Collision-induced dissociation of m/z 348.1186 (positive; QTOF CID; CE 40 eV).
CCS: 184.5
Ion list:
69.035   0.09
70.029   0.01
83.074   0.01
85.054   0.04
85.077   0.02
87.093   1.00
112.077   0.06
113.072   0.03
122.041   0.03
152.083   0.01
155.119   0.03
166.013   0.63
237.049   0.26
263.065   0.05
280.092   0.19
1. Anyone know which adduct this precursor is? [M+H]+
2. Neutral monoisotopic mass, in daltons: 347.1104
3. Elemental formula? C17H18FN3O2S
4. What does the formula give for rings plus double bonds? 10
5. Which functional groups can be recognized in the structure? amide, nitrile, thioether, benzene ring, piperazine, aryl fluoride
6. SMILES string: N#Cc1ccc(SCC(=O)N2CCN(C(=O)C3CC3)CC2)c(F)c1
